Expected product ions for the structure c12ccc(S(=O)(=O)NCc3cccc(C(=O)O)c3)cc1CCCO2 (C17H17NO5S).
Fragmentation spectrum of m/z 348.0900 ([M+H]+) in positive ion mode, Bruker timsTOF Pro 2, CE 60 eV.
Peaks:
77.0395 100
79.0548 29
89.0391 32
103.0554 7
106.0658 64
128.0493 21
134.0613 40
135.0458 9
149.0601 4
169.0781 5
211.0977 5
223.0987 22
261.1169 11
Ion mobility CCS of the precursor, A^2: 189.7
